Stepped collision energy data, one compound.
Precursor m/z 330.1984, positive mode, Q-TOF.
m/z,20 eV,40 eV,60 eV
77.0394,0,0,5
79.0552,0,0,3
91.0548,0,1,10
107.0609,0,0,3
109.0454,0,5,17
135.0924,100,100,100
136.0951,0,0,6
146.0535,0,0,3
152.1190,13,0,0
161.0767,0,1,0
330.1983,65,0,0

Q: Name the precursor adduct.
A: [M+H]+
Q: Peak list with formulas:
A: 109.0454 C7H6F+
Q: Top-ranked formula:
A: C19H24FN3O
Q: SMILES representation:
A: CC(CC(=O)NCc1cc2n(n1)CCCC2)Cc1cccc(F)c1
